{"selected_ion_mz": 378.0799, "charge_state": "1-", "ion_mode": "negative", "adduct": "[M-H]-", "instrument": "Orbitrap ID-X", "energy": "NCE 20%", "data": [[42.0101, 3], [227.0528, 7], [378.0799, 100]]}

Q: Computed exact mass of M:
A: 379.0878
Q: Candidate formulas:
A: C14H11F6N5O (+1.0 ppm), C18H15F2NO6 (+1.1 ppm), C13H13N7O7 (-1.2 ppm), C21H17NO4S (-1.7 ppm), C13H19ClFN5O3S (-2.5 ppm); 73 CHNOPSFCl formulas within 5 ppm
Q: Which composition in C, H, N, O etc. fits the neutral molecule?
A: C21H17NO4S
Q: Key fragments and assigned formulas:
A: 227.0528 C14H11OS-
Q: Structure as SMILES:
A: C1(=O)C(=O)C(=C(O)c2ccc(C)cc2)C(c2cccs2)N1Cc1ccco1
